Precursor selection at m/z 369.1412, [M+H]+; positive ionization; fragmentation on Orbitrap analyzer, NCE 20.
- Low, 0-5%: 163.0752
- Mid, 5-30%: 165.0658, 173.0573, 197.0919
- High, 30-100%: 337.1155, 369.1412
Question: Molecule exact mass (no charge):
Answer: 368.1348
Question: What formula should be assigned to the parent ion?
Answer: C18H20F3N2O3+
Question: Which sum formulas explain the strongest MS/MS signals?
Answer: 337.1155 C17H16F3N2O2+; 197.0919 C9H13N2O3+; 165.0658 C8H9N2O2+
Question: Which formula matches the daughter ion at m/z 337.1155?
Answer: C17H16F3N2O2+
Question: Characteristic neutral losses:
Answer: CH4O (methanol) to 337.1155
Question: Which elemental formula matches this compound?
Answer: C18H19F3N2O3
Question: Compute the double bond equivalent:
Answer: 9
Question: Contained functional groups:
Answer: amide, methoxy, benzene ring, pyridine, trifluoromethyl
Question: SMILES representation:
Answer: COCCn1cc(C(=O)NC(C)c2cccc(C(F)(F)F)c2)ccc1=O
